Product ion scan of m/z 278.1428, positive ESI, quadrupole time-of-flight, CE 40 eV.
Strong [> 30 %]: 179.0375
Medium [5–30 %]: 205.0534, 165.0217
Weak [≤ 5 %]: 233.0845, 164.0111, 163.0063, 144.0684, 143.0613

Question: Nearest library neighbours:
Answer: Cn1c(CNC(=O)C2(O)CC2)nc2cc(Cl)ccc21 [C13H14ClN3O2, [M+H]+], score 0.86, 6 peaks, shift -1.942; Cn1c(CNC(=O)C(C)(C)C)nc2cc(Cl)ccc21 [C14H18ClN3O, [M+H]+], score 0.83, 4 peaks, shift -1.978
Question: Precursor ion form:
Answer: [M+H]+
Question: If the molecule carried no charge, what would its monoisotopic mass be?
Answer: 277.1346
Question: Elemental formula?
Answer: C15H20ClN3
Question: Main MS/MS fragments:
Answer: 233.0845 C13H14ClN2+; 205.0534 C11H10ClN2+; 179.0375 C9H8ClN2+; 165.0217 C8H6ClN2+; 163.0063 C8H4ClN2+
Question: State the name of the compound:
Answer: 2-chloro-4-[4-(dimethylamino)azepan-1-yl]benzonitrile
Question: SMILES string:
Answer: CN(C)C1CCCN(c2ccc(C#N)c(Cl)c2)CC1
